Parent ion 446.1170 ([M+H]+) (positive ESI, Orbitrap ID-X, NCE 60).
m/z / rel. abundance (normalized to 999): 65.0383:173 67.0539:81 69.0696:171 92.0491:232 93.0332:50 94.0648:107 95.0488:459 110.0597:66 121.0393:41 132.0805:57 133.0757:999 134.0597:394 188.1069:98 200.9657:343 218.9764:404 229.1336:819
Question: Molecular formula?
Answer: C20H24BrN5O2
Question: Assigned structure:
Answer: CC(=NNC(=O)c1nn(C)c(C)c1Br)c1ccc(NC(=O)C2CCCC2)cc1
